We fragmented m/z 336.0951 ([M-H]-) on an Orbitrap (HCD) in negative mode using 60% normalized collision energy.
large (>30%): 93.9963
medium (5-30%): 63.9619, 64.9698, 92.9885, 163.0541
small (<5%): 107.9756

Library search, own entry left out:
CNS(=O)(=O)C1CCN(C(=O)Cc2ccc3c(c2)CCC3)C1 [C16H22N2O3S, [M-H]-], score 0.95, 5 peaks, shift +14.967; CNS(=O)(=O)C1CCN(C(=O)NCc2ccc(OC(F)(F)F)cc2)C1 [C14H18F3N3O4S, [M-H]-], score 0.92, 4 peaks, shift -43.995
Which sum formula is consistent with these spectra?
C11H17F2N5O3S
Give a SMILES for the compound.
CNS(=O)(=O)C1CCN(C(=O)Nc2cnn(C)c2C(F)F)C1
